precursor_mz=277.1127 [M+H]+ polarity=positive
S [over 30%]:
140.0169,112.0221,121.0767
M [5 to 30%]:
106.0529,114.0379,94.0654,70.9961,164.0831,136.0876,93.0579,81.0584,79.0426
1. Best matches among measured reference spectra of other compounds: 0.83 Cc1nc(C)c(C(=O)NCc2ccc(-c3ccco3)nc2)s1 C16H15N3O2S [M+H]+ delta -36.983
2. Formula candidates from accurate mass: C7H15F3N4O4 (+3.2 ppm), C13H16N4OS (+3.4 ppm), C15H14F2N2O (-7.2 ppm); 26 CHNOPSFCl formulas within 10 ppm
3. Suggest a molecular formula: C13H16N4OS
4. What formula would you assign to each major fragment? 140.0169 C6H6NOS+; 121.0767 C7H9N2+; 112.0221 C5H6NS+
5. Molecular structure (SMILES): n1cc(N(C)C)ccc1NC(=O)c1sc(C)nc1C
6. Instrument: Bruker timsTOF Pro 2
7. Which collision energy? 40 eV
